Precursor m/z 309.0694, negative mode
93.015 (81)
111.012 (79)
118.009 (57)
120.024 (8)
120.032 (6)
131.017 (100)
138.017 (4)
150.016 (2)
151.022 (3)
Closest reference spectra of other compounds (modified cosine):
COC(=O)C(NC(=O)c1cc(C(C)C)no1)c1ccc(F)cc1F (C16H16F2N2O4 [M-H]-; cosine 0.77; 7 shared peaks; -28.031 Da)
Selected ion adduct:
[M-H]-
Possible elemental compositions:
C14H12F2N2O4 (+0.5 ppm), C7H17F3N4O2S2 (+7.0 ppm), C14H12F6O (-8.2 ppm), C17H14ClF3 (+9.9 ppm); 70 CHNOPSFCl formulas within 10 ppm
Formula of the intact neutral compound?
C14H12F2N2O4
Top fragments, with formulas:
120.024 C7H3FN-; 118.009 C7HFN-; 93.015 C6H2F-
Write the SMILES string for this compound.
COC(=O)C(NC(=O)c1cc(C)no1)c1cc(F)ccc1F
Which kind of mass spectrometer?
Bruker timsTOF Pro 2
Which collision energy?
60 eV
CCS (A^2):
171.4
